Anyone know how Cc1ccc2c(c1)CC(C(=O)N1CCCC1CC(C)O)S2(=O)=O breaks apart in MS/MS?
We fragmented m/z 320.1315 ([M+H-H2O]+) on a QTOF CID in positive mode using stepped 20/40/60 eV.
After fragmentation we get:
70.0652: 0.93, 91.0547: 0.25, 95.0858: 0.15, 115.0545: 0.25, 117.0701: 0.30, 145.0651: 0.33, 278.0852: 1.00, 320.1323: 0.87
CCS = 170.8
